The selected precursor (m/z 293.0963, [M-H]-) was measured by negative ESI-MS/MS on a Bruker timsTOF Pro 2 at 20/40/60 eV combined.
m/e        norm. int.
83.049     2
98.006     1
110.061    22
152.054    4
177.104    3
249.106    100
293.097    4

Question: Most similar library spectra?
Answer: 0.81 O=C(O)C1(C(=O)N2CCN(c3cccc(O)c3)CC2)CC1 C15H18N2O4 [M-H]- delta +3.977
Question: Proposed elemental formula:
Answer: C14H18N2O3S
Question: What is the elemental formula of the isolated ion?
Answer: C14H17N2O3S-
Question: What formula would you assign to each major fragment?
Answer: 249.106 C13H17N2OS-; 152.054 C8H10NS-; 110.061 C6H8NO-
Question: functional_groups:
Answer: carboxylic acid; amide; piperidine; thiazole
Question: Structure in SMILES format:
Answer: Cc1csc(C2CCN(C(=O)C3(C(=O)O)CC3)CC2)n1
